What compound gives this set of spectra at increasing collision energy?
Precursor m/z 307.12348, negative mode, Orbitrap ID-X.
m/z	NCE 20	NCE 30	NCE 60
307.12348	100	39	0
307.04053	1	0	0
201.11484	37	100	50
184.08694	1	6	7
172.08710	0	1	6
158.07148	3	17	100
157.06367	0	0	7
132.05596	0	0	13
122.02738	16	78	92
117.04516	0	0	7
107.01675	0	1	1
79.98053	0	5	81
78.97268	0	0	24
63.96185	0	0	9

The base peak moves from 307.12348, C14H19N4O2S-, at the lowest energy to 158.07148, C9H8N3-, at the highest.
1. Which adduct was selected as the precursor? [M-H]-
2. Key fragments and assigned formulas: 201.11484 C11H13N4-; 158.07148 C9H8N3-; 132.05596 C7H6N3-; 122.02738 C3H8NO2S-; 79.98053 H2NO2S-; 78.97268 HNO2S-
3. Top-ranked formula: C14H20N4O2S
4. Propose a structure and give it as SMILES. CCCS(=O)(=O)N1CCN(c2nc3ccccc3[nH]2)CC1
